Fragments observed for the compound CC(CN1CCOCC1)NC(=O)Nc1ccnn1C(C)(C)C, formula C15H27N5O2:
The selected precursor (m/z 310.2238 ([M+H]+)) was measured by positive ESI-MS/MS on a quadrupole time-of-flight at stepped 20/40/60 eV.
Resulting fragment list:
strong (>30%): 310.224 [C15H28N5O2+] 110.035 [C4H4N3O+] 128.108 [C7H14NO+] 171.113 [C8H15N2O2+] 167.093 [C7H11N4O+]
medium (5-30%): 145.134 [C7H17N2O+] 84.056 [C3H6N3+] 223.156 [C11H19N4O+] 109.051 [C4H5N4+] 140.119 [C7H14N3+] 254.161 [C11H20N5O2+] 82.040 [C3H4N3+]
